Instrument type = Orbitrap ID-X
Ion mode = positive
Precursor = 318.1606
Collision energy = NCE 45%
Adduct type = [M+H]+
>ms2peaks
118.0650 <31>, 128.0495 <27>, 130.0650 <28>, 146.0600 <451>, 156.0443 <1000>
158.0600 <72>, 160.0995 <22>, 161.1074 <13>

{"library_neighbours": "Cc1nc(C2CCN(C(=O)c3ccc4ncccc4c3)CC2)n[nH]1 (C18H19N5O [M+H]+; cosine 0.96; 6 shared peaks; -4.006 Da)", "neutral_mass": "317.1528", "candidate_formulas": "C20H19N3O (+1.6 ppm), C17H20FN3O2 (-2.0 ppm), C8H22F2N7O2P (-2.3 ppm), C18H24NO2P (-3.6 ppm), C11H25ClFN3O4 (+4.9 ppm); 16 CHNOPSFCl formulas within 5 ppm", "formula": "C20H19N3O", "smiles": "C1CN(C(=O)c2cncc3ccccc23)CCN1c1ccccc1", "name": "(isoquinolin-4-yl)(4-phenylpiperazin-1-yl)methanone"}
